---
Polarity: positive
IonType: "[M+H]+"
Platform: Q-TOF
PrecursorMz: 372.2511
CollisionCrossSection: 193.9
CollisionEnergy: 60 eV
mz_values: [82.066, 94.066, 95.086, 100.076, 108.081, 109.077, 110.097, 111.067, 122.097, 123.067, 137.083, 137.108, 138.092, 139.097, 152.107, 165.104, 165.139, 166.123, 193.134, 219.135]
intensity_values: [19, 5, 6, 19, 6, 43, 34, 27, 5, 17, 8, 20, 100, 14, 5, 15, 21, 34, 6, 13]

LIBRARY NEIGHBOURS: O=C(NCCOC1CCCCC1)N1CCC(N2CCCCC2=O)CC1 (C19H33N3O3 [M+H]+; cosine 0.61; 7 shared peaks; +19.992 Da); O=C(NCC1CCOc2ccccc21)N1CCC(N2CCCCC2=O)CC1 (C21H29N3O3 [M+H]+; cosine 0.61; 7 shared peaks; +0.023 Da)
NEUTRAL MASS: 371.2434
FORMULA: C19H29N7O
FRAGMENTS: 166.123 C10H16NO+, 138.092 C8H12NO+, 111.067 C4H7N4+, 110.097 C7H12N+, 109.077 C6H9N2+
RDBE: 9
SMILES: Cc1cc(C)n(Cc2nnc(N3CCC(N4CCCCC4=O)CC3)n2C)n1
NAME: 1'-{5-[(3,5-dimethyl-1H-pyrazol-1-yl)methyl]-4-methyl-4H-1,2,4-triazol-3-yl}-[1,4'-bipiperidin]-2-one
